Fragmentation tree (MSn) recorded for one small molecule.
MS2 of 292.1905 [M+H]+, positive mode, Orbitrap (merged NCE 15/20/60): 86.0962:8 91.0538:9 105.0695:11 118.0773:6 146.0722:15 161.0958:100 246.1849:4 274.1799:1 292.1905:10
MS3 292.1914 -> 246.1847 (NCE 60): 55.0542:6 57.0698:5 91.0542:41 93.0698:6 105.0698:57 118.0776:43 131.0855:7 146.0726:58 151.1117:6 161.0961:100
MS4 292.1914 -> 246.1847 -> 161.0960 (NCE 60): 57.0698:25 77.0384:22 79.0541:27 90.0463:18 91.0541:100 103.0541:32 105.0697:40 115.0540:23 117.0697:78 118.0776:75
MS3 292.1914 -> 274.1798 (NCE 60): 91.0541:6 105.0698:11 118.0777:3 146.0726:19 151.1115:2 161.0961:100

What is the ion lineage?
C17H26NO3+ -(CH2O2)-> C16H24NO+ -(C5H11N)-> C11H13O+
C17H26NO3+ -(H2O)-> C17H24NO2+
Question: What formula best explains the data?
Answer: C17H25NO3
Question: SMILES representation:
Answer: CC(C)CC(NC(=O)c1ccc(C(C)(C)C)cc1)C(=O)O
